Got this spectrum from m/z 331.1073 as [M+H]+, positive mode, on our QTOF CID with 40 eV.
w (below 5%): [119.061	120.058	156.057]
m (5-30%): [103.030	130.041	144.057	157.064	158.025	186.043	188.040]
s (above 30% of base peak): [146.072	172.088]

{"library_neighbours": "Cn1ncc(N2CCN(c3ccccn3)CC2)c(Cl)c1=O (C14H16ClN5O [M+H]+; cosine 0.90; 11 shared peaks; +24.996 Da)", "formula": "C15H15ClN6O", "fragments": "186.043 C7H9ClN3O+, 172.088 C10H10N3+, 146.072 C8H8N3+, 130.041 C7H4N3+, 119.061 C7H7N2+, 103.030 C6H3N2+", "smiles": "Cn1ncc(N2CCN(c3cc(C#N)ccn3)CC2)c(Cl)c1=O", "name": "2-[4-(5-chloro-1-methyl-6-oxo-1,6-dihydropyridazin-4-yl)piperazin-1-yl]pyridine-4-carbonitrile"}
